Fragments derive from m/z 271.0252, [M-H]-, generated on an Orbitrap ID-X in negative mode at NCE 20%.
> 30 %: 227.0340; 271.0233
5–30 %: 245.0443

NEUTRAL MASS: 272.0321
FORMULA: C14H8O6
FRAGMENTS: 227.0340 C13H7O4-
CLASS: Organoheterocyclic compounds > Benzopyrans > 1-benzopyrans
GROUPS: carboxylic acid; phenol; benzene ring
SMILES: O=C(O)c1cc(O)c2c(=O)c3cc(O)ccc3oc2c1
